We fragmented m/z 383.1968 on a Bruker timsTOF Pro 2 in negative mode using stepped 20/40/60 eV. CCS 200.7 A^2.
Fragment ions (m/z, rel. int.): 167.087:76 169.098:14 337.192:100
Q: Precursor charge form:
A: [M+HCOO]-
Q: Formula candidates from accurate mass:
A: C21H26N2O2 (-2.5 ppm), C14H26N8S (-4.5 ppm), C11H27FN8OS (-7.9 ppm), C20H31ClO2 (-7.9 ppm), C15H28F2N2O4 (-9.2 ppm); 27 CHNOPSFCl formulas within 10 ppm
Q: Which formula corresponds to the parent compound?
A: C21H26N2O2
Q: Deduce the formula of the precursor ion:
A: C22H27N2O4-
Q: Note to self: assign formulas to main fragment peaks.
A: 337.192 C21H25N2O2-; 169.098 C8H13N2O2-; 167.087 C13H11-
Q: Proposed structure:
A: CC(NC(=O)Cc1ccc(-c2ccccc2)cc1)C1(O)CCNCC1
